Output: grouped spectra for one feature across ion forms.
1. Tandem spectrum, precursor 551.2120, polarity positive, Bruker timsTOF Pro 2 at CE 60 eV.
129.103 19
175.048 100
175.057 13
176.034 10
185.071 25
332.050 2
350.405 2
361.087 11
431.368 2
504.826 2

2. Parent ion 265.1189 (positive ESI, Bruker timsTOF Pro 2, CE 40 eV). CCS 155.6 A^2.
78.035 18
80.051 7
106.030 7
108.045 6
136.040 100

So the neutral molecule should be 264.1114 from 551.2120 as [2M+Na]+, 264.1116 from 265.1189 as [M+H]+.
Elemental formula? C13H16N2O4
What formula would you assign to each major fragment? from the [2M+Na]+ precursor, 185.071 C11H9N2O+; 176.034 C9H6NO3+; 175.048 C7H8N2NaO2+
Candidate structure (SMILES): O(C)c1ncccc1C(=O)NC(C)(C(=O)O)C1CC1
